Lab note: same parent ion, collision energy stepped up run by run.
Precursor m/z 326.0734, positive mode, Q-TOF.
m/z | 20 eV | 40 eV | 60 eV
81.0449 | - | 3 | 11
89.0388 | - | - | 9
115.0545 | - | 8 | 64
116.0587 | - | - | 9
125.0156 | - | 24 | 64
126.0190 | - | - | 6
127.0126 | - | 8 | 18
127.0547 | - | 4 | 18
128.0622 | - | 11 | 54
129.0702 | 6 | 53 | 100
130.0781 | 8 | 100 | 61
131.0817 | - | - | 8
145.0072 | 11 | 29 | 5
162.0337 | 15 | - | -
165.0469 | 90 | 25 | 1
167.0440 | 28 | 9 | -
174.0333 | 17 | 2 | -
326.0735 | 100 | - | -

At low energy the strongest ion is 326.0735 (C14H17ClN3O2S+), but at high energy 129.0702 (C10H9+) outgrows it.
1. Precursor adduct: [M+H]+
2. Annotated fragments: 174.0333 C5H8N3O2S+, 165.0469 C10H10Cl+, 145.0072 C4H5N2O2S+, 130.0781 C10H10+, 129.0702 C10H9+, 128.0622 C10H8+, 127.0547 C10H7+, 125.0156 C7H6Cl+
3. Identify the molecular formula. C14H16ClN3O2S
4. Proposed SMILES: Cn1cnc(S(=O)(=O)N2CCCC2c2ccc(Cl)cc2)c1
